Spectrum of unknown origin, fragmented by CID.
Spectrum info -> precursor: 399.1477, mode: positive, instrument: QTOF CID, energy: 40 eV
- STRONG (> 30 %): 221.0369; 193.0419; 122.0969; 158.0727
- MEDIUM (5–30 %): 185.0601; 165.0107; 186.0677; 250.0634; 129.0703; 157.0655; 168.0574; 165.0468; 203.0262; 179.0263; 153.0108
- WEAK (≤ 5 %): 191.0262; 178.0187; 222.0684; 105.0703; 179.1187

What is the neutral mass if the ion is [M+H]+? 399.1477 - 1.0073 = 398.1404 Da.
149 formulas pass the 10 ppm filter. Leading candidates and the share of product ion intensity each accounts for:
C17H20F2N4O5 +0.6 ppm, 100%
C22H23ClN2O3 +1.8 ppm, 100%
C20H22N4O3S -2.1 ppm, 100%
Coverage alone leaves C22H23ClN2O3 and C17H20F2N4O5 tied. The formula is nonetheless C22H23ClN2O3 (+1.8 ppm, RDBE 12).
Annotated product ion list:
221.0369 C12H10ClO2+, loss of C10H14N2O
193.0419 C11H10ClO+, loss of C11H14N2O2
185.0601 C12H9O2+, loss of C10H15ClN2O
165.0107 C9H6ClO+, loss of C13H18N2O2
122.0969 C8H12N+, loss of C14H12ClNO3
Structure: Cc1cccc(C)c1NC(=O)CNC(=O)C1CC12CCOc1ccc(Cl)cc12 (C22H23ClN2O3).
